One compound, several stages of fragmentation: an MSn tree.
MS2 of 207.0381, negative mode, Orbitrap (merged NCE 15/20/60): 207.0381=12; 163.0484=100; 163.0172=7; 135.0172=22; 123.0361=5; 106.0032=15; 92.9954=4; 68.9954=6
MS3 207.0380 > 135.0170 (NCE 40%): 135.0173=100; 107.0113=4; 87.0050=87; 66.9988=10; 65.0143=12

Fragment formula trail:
C7H6F3N2O2- -(C3H4O2)-> C4H2F3N2-
Adduct	[M-H]-
Formula	C7H7F3N2O2
Smiles	FC(F)(F)c1nn(CC)cc1C(=O)O
